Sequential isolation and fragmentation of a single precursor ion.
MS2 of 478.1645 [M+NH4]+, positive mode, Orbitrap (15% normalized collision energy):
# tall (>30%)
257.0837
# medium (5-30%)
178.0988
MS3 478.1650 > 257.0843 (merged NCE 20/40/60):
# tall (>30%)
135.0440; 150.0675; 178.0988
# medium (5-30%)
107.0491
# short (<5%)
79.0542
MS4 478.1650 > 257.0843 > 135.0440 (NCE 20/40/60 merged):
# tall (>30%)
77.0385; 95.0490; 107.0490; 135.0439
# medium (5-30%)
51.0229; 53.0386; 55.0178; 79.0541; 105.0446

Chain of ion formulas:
C22H28N3O7S+ -(C10H11N3O3)-> C12H17O4S+ -(C4H10O2S)-> C8H7O2+
1. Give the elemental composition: C22H24N2O7S
2. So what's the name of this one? Apremilast
3. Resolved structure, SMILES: CCOc1cc(C(CS(C)(=O)=O)N2C(=O)c3cccc(NC(C)=O)c3C2=O)ccc1OC
